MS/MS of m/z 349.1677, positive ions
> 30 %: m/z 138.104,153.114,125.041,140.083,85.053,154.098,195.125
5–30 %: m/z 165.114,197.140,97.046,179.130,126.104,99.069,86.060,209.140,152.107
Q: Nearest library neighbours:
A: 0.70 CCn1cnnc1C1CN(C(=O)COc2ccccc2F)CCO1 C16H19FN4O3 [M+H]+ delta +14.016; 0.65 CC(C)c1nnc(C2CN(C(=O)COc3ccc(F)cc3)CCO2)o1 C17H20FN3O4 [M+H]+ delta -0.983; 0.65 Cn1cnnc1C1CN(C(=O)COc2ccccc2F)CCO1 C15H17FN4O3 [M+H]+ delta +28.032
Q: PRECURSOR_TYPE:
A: [M+H]+
Q: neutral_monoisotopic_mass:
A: 348.1598
Q: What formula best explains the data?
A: C17H21FN4O3
Q: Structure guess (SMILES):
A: CCCc1n[nH]c(C2CN(C(=O)COc3ccccc3F)CCO2)n1
Q: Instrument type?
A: Bruker timsTOF Pro 2
Q: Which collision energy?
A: 40 eV
Q: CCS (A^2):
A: 176.2
